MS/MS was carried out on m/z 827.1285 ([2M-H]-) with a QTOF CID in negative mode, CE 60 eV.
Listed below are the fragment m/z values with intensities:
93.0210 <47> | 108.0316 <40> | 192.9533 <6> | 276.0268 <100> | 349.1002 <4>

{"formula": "C15H16ClFN6O3S", "precursor_ion": "C30H31Cl2F2N12O6S2-", "smiles": "CC(C)CC(NS(=O)(=O)c1ccc(F)c(Cl)c1)c1nc(-c2nnc[nH]2)no1"}
